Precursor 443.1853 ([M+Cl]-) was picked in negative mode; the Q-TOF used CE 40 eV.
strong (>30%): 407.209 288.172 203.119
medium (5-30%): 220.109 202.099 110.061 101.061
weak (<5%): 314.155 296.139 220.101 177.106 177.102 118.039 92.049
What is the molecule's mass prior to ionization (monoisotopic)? 408.2161. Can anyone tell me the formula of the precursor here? C23H28ClN4O3-. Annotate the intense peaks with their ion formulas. 407.209 C23H27N4O3-; 288.172 C16H22N3O2-; 220.109 C11H14N3O2-; 203.119 C12H15N2O-; 202.099 C11H12N3O-; 110.061 C6H8NO-. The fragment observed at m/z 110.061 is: C6H8NO-. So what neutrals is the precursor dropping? ClH (hydrogen chloride) to 407.209. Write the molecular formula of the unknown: C23H28N4O3. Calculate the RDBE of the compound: 12. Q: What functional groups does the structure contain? amide, benzene ring, pyridine, piperidine. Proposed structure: C(C)(C)(C)C(=O)Nc1ccncc1C(=O)N1CCC(C(=O)Nc2ccccc2)CC1.
